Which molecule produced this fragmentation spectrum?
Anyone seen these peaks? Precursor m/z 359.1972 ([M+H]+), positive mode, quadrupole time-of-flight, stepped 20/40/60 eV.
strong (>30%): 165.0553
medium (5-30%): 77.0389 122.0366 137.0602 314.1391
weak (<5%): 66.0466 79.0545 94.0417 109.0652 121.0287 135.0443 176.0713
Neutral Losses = C2H7N (dimethylamine or ethylamine) to 314.1391
Formula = C20H26N2O4
Groups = amide; methoxy; tertiary amine; benzene ring
Smiles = c1(OC)cc(C(=O)NCC(c2ccc(OC)cc2)N(C)C)ccc1OC
